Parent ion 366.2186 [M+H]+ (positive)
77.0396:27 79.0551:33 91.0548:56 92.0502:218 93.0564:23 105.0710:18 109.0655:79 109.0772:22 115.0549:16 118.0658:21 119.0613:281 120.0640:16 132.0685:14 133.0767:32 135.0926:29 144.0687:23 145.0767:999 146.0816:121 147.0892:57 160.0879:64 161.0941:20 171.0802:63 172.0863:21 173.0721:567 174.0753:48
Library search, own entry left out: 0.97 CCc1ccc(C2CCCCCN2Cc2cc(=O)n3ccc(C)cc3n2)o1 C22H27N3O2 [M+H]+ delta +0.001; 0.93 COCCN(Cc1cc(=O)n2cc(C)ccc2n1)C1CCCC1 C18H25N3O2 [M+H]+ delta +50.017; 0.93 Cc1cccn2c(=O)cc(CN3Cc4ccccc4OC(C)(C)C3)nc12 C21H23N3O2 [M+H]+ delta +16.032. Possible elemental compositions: C22H27N3O2 (+2.7 ppm), C18H33ClFNO3 (-5.4 ppm), C15H32FN5S2 (+8.2 ppm), C15H32N3O5P (+9.2 ppm); 33 CHNOPSFCl formulas within 10 ppm. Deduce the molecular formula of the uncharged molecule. C22H27N3O2. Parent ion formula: C22H28N3O2+. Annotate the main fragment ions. 173.0721 C10H9N2O+, 171.0802 C12H11O+, 160.0879 C9H10N3+, 145.0767 C9H9N2+, 119.0613 C7H7N2+, 109.0655 C7H9O+, 92.0502 C6H6N+, 91.0548 C7H7+. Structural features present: tertiary amine; pyridine; furan; pyrimidine. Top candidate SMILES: CCc1ccc(C2CCCCCN2Cc2cc(=O)n3cccc(C)c3n2)o1. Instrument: Bruker timsTOF Pro 2. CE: 60 eV. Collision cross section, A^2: 185.5.
